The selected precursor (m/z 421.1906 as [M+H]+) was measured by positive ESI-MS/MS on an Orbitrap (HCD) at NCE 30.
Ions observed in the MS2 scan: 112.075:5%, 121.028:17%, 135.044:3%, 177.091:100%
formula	C20H28N4O4S
groups	amide; sulfonamide; benzene ring; imidazole
smiles	CCCCOc1ccc(C(=O)N2CCCN(S(=O)(=O)c3cn(C)cn3)CC2)cc1
